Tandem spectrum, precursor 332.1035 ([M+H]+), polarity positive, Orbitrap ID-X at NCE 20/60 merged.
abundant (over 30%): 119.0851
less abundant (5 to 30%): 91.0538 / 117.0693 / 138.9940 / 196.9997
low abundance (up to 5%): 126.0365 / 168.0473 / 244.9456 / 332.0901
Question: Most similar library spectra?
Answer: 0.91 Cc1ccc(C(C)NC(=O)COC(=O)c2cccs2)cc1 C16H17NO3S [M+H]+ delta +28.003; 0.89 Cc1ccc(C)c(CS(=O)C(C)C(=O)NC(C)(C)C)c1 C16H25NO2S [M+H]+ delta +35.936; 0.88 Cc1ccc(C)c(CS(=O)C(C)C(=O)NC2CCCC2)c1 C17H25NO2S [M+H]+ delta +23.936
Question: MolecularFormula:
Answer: C18H18ClNO3
Question: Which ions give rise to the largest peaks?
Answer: 196.9997 C9H6ClO3+; 138.9940 C7H4ClO+; 119.0851 C9H11+; 117.0693 C9H9+; 91.0538 C7H7+
Question: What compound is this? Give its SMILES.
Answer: Cc1ccc(C(C)NC(=O)COC(=O)c2cccc(Cl)c2)cc1
